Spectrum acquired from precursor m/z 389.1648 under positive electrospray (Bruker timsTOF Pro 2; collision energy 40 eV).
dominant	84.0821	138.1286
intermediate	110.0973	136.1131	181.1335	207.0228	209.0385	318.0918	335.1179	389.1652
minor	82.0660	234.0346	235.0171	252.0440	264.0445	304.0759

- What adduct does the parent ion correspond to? [M+H]+
- Calc. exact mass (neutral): 388.1569
- Formulas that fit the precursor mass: C14H27F3N4OS2 (-0.8 ppm), C13H23F3N4O6 (+1.4 ppm), C19H24N4O3S (+1.6 ppm), C18H26ClFN2O4 (+2.6 ppm), C18H28O7S (+5.0 ppm); 110 CHNOPSFCl formulas within 10 ppm
- What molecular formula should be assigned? C19H24N4O3S
- Precursor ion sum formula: C19H25N4O3S+
- Which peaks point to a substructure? 84.0821 = tetrahydropyridinium (piperidine type)
- RDBE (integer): 10
- Structure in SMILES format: NS(=O)(=O)c1cccc2c(C(=O)NC3CCN(CC4CC4)CC3)nccc12
